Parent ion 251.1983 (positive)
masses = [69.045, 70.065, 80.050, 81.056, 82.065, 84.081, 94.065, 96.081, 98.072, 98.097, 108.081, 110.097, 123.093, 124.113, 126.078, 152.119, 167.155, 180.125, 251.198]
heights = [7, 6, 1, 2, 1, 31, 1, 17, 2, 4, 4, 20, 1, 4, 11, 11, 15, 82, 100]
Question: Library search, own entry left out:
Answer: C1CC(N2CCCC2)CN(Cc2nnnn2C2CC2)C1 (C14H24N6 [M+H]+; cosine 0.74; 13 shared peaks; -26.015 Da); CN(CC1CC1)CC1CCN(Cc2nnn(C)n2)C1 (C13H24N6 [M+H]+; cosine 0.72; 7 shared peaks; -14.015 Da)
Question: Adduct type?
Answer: [M+H]+
Question: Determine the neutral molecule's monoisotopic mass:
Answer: 250.1906
Question: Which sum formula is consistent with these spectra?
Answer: C12H22N6
Question: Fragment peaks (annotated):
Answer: 180.125 C8H14N5+; 167.155 C10H19N2+; 110.097 C7H12N+; 96.081 C6H10N+; 84.081 C5H10N+
Question: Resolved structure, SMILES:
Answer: Cn1nnc(CN2CCC(N3CCCC3)CC2)n1
Question: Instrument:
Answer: Bruker timsTOF Pro 2
Question: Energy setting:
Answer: 20/40/60 eV combined
Question: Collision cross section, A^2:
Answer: 153.3
